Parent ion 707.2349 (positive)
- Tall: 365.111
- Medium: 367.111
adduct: [2M+Na]+
neutral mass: 342.1214
formula: C16H20F2N2O2S
instrument: Bruker timsTOF Pro 2
collision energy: 20/40/60 eV combined
ccs: 255.9
